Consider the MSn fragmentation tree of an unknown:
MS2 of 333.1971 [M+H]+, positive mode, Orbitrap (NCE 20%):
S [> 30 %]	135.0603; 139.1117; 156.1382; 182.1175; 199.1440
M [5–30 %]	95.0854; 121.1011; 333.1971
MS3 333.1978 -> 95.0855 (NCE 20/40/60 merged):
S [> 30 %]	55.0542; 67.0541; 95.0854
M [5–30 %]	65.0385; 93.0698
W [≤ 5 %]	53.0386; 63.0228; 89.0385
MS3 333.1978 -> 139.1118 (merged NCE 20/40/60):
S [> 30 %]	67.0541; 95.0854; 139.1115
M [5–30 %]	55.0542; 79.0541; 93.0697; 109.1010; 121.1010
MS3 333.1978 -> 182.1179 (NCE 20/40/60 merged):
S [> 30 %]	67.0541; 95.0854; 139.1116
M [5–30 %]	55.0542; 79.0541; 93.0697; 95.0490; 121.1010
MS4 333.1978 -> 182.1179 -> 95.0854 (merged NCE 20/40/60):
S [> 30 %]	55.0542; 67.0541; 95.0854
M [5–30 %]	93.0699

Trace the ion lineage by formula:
C19H26FN2O2+ -(C12H15FN2O2)-> C7H11+
C19H26FN2O2+ -(C10H11FN2O)-> C9H15O+
C19H26FN2O2+ -(C9H10FN)-> C10H16NO2+ -(C3H5NO2)-> C7H11+
Determine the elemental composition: C19H25FN2O2. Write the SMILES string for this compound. O=C(NC1CCc2c(F)cccc21)NC1CCCC12CCOCC2.
